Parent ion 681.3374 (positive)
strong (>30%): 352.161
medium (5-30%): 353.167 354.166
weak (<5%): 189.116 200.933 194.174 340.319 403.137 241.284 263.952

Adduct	[2M+Na]+
Neutral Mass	329.1739
Formula	C18H23N3O3
Groups	amide; lactam; pyridine; morpholine; pyrrolidine
Smiles	C1(C(=O)N2CCC(C3CC3)C2)OCC(=O)N(C)C1c1cccnc1
Instrument	Bruker timsTOF Pro 2
Collision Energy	60 eV
Ccs	267.2
